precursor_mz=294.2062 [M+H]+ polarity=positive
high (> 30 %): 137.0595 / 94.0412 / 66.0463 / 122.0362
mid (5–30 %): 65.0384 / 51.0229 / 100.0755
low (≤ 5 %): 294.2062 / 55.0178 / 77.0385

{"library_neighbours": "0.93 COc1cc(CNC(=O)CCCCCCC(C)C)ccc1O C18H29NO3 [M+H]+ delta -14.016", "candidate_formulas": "C17H27NO3 (-0.6 ppm), C10H27N7OS (-2.9 ppm), C11H28N5O2P (+2.9 ppm), C10H24FN7O2 (+4.7 ppm); 7 CHNOPSFCl formulas within 5 ppm", "formula": "C17H27NO3", "fragments": "137.0595 C8H9O2+; 122.0362 C7H6O2+; 100.0755 C5H10NO+; 94.0412 C6H6O+; 66.0463 C5H6+; 65.0384 C5H5+; 51.0229 C4H3+", "class": "Phenols / Methoxyphenols", "smiles": "c1(CNC(=O)CCCCCCCC)ccc(O)c(OC)c1", "name": "Nonivamide", "reported_from": "Capsicum annuum", "instrument": "Orbitrap ID-X, MSn scans merged into one pseudo-MS2", "collision_energy": "NCE 15/20/40/45/60 merged"}
